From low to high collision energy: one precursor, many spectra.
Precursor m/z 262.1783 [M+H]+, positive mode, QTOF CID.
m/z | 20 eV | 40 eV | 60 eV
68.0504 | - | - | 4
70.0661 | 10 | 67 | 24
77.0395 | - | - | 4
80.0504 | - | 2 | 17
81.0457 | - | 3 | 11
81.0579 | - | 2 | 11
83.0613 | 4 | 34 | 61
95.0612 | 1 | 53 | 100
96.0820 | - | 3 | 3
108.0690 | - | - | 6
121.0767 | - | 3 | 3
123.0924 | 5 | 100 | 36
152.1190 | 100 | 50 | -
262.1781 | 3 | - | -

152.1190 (C8H14N3+) is most intense at low collision energy but is overtaken by 95.0612 (C5H7N2+) at high collision energy.
1. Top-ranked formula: C12H19N7
2. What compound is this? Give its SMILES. Cc1cnn(CC(C)NCc2nnnn2C2CC2)c1
3. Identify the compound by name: [(1-cyclopropyl-1H-1,2,3,4-tetrazol-5-yl)methyl][1-(4-methyl-1H-pyrazol-1-yl)propan-2-yl]amine
